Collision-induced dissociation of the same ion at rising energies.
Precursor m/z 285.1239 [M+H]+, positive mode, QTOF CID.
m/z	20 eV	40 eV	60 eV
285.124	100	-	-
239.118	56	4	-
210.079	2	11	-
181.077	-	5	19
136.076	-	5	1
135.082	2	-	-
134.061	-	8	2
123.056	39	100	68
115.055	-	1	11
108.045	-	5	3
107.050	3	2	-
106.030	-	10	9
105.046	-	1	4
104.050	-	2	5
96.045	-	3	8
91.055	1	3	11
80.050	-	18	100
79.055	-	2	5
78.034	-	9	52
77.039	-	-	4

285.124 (C16H17N2O3+) is most intense at low collision energy but is overtaken by 80.050 (C5H6N+) at high collision energy.
Question: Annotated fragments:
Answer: 239.118 C15H15N2O+, 210.079 C13H10N2O+, 181.077 C12H9N2+, 123.056 C6H7N2O+, 115.055 C9H7+, 106.030 C6H4NO+, 91.055 C7H7+, 80.050 C5H6N+
Question: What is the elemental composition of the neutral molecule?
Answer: C16H16N2O3
Question: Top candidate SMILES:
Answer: CCC(NC(=O)c1cccnc1)(C(=O)O)c1ccccc1
Question: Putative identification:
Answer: 2-phenyl-2-[(pyridin-3-yl)formamido]butanoic acid
